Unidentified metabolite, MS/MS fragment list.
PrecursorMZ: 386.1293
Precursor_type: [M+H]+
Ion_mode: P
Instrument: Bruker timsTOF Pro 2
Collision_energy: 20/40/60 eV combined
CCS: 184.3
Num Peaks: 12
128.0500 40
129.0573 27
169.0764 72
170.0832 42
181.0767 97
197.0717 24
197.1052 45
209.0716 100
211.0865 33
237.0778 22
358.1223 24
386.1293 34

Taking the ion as [M+H]+, the neutral mass is 386.1293 - 1.0073 = 385.1220 Da.
Note: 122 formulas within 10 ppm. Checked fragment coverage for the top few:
C18H17ClFN7 +0.6 ppm, 91%
C13H14F3N9O2 -0.6 ppm, 96%
C23H16FN3O2 -1.6 ppm, 91%
C14H18F2N7O2P -1.9 ppm, 96%
C18H19N5O3S +3.0 ppm, 100%
The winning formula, C18H19N5O3S, shows a +3.0 ppm deviation and RDBE 12.
With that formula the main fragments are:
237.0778 C13H9N4O+, loss of C5H11NO2S
129.0573 C9H7N+, loss of C9H13N4O3S
128.0500 C9H6N+, loss of C9H14N4O3S
Assign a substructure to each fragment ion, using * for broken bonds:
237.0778 *C(=O)c1nnn(-c2cccc3cccnc23)c1C
129.0573 *c1cccc2cccnc12
128.0500 *c1cccc2cccnc12
Compound: c1(-n2nnc(C(=O)N(C)C3CCS(=O)(=O)C3)c2C)cccc2cccnc12; Formula: C18H19N5O3S
